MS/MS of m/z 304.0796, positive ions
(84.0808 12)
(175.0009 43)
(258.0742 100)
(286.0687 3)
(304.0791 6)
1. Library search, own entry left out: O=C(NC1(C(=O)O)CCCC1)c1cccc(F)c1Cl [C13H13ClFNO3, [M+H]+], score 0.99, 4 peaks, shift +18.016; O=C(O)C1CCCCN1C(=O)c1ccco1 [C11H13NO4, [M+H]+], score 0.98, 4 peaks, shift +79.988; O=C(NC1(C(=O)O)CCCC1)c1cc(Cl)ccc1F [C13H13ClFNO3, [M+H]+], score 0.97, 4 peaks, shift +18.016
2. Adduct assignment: [M+H]+
3. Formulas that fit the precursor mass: C13H12F3NO4 (+1.6 ppm), C14H8F3N5 (-2.8 ppm), C11H12ClF2N5O (+8.2 ppm), C9H19Cl2N3O4 (-9.7 ppm), C11H20ClF2NS2 (+9.7 ppm); 51 CHNOPSFCl formulas within 10 ppm
4. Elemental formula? C13H12F3NO4
5. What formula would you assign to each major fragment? 258.0742 C12H11F3NO2+, 175.0009 C7H2F3O2+, 84.0808 C5H10N+
6. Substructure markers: 84.0808 = tetrahydropyridinium (piperidine type)
7. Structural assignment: O=C(O)C1CCCCN1C(=O)c1cc(F)c(F)c(O)c1F
8. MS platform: Bruker timsTOF Pro 2
9. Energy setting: 20 eV
10. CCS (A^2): 160.5
